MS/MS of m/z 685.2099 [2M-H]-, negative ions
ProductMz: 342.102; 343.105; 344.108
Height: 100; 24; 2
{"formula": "C15H21NO6S", "precursor_ion": "C30H41N2O12S2-", "rdbe": "6", "instrument": "Bruker timsTOF Pro 2", "collision_energy": "20 eV", "ccs": "242.1"}
